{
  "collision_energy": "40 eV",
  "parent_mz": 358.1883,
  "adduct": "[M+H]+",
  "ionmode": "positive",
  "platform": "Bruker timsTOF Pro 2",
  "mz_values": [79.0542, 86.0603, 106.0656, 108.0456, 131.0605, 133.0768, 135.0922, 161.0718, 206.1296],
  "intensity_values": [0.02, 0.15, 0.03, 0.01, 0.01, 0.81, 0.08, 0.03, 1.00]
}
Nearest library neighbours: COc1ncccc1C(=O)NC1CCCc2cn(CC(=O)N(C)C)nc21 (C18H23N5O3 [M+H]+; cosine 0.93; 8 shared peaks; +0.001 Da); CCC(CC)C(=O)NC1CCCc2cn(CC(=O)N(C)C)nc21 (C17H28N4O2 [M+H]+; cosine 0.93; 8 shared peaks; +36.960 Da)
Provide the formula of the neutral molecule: C18H23N5O3
Which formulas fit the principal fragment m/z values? 206.1296 C11H16N3O+, 161.0718 C9H9N2O+, 135.0922 C8H11N2+, 133.0768 C8H9N2+, 86.0603 C4H8NO+
IHD? 10
Connectivity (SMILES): c1cnc(C(=O)NC2CCCc3cn(CC(=O)N(C)C)nc32)cc1OC
